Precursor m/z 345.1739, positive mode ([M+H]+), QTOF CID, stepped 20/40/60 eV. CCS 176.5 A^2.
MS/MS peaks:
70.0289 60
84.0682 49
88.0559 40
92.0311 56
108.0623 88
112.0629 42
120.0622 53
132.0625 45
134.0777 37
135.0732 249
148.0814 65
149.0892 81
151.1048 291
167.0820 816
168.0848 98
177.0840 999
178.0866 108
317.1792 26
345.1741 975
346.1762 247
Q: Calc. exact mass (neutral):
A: 344.1660
Q: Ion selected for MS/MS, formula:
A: C15H23F2N4O3+
Q: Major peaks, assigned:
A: 177.0840 C7H11F2N2O+, 167.0820 C8H11N2O2+, 151.1048 C6H13F2N2+
Q: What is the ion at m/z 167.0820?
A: C8H11N2O2+
Q: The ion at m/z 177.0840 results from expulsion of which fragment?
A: C8H12N2O2
Q: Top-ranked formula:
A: C15H22F2N4O3
Q: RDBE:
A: 6
Q: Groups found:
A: amide; tertiary amine; piperazine
Q: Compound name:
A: N-(5-tert-butyl-1,2-oxazol-3-yl)-2-[4-(2,2-difluoroethyl)piperazin-1-yl]-2-oxoacetamide
Q: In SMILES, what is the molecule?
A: CC(C)(C)c1cc(NC(=O)C(=O)N2CCN(CC(F)F)CC2)no1
